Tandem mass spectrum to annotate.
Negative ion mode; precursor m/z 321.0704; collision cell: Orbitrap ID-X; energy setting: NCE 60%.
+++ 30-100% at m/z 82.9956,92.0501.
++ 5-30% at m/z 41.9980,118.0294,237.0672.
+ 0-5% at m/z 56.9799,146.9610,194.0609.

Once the [M-H]- adduct is accounted for, M = 321.0704 + 1.0073 = 322.0777 Da.
Formula: C18H14N2O2S, +0.2 ppm, RDBE 13 (one of 40 candidates at 5 ppm).
So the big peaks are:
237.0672 C14H9N2O2-, loss of C4H4S
118.0294 C7H4NO-, loss of C11H9NOS
92.0501 C6H6N-, loss of C12H7NO2S
82.9956 C4H3S-, loss of C14H10N2O2
41.9980 CNO-, loss of C17H13NOS; cyanate
Substructure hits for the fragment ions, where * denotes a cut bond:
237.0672 *C(=O)Nc1ccc(C(=O)Nc2ccccc2)cc1
118.0294 *C(=O)Nc1ccccc1
92.0501 *Nc1ccccc1
82.9956 *c1cccs1
We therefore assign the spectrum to O=C(Nc1ccccc1)c1ccc(NC(=O)c2cccs2)cc1, a compound of formula C18H14N2O2S.
